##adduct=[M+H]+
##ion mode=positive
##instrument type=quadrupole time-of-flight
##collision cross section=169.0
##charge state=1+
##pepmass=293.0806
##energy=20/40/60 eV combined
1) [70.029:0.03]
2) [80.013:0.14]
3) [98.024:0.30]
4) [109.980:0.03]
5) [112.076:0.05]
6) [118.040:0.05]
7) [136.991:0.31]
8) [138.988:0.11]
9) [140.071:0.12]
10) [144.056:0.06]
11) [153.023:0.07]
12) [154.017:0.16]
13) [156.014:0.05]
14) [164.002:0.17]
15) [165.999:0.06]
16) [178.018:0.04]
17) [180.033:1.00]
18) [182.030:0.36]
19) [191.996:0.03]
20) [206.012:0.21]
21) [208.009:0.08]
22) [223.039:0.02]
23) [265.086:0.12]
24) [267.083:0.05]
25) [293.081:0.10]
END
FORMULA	C13H13ClN4O2
GROUPS	imide, nitrile, pyridine, aryl chloride
NAME	5-chloro-6-{[2,5-dioxo-1-(propan-2-yl)pyrrolidin-3-yl]amino}pyridine-3-carbonitrile
SMILES	CC(C)N1C(=O)CC(Nc2ncc(C#N)cc2Cl)C1=O
